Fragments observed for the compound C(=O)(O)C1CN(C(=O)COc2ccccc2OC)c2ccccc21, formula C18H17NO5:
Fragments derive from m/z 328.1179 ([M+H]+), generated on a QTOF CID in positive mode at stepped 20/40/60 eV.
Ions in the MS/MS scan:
77.0390 7 "C6H5+"; 79.0545 2 "C6H7+"; 91.0544 8 "C7H7+"; 109.0649 3 "C7H9O+"; 117.0575 4 "C8H7N+";
118.0654 100 "C8H8N+"; 121.0286 12 "C7H5O2+"; 122.0364 41 "C7H6O2+"; 130.0654 16 "C9H8N+"; 131.0727 10 "C9H9N+";
132.0806 4 "C9H10N+"; 137.0601 32 "C8H9O2+"; 142.0652 3 "C10H8N+"; 148.0758 3 "C9H10NO+"; 160.0760 13 "C10H10NO+";
163.0630 17 "C9H9NO2+"; 176.0711 69 "C10H10NO2+"; 205.0738 23 "C11H11NO3+"; 222.0917 3 "C15H12NO+"; 328.1184 28 "C18H18NO5+"
